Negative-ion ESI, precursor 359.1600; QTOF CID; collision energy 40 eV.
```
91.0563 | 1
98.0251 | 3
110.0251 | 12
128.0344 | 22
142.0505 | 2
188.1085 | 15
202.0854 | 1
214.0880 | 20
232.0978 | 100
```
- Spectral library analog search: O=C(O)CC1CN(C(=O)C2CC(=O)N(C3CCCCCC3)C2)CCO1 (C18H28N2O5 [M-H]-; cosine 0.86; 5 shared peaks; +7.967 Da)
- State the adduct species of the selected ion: [M-H]-
- Which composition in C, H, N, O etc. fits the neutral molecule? C19H24N2O5
- PRECURSOR_FORMULA: C19H23N2O5-
- Which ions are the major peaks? 214.0880 C13H12NO2-; 188.1085 C12H14NO-; 128.0344 C5H6NO3-
- Annotated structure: C1CN(C(=O)C2CC(=O)N(CCc3ccccc3)C2)CC(CC(=O)O)O1
